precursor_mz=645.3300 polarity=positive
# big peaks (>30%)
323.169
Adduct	[2M+H]+
Formula	C16H20F2N4O
Precursor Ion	C32H41F4N8O2+
Rdbe	8
Instrument	Bruker timsTOF Pro 2
Collision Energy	20 eV
Ccs	279.5
